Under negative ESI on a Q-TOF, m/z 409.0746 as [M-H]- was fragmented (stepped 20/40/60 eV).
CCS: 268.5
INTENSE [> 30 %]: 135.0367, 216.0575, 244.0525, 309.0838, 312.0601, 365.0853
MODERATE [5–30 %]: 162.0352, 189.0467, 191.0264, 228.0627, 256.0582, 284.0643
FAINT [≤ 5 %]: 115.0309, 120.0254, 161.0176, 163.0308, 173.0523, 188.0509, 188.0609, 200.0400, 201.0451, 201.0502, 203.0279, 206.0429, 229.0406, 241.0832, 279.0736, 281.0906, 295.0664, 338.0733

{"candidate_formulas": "C19H16F2O8 (+1.3 ppm), C20H12F2N4O4 (-1.9 ppm), C26H18OS2 (+4.8 ppm), C20H13ClF2N6 (-9.6 ppm); 250 CHNOPSFCl formulas within 10 ppm", "formula": "C20H12F2N4O4", "fragments": "365.0853 C19H11F2N4O2-; 244.0525 C12H7FN3O2-; 216.0575 C11H7FN3O-", "groups": "carboxylic acid, lactam, benzene ring, aryl fluoride", "smiles": "O=C1CCC2(C(=O)O)N1c1ccc(F)cc1-c1nc(=O)c(-c3ccc(F)cc3)nn12"}
